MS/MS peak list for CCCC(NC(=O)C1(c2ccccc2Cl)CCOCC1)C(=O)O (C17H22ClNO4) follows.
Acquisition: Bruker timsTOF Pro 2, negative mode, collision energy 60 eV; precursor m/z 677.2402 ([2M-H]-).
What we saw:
m/e;Rel. Int.;annotation
142.0504;20;C6H8NO3-
170.0614;6;C11H8NO-
186.0921;6;C12H12NO-
202.0875;99;C12H12NO2-
258.1499;19;C16H20NO2-
302.1399;7;C17H20NO4-
338.1150;100;C17H21ClNO4-
CCS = 245.7
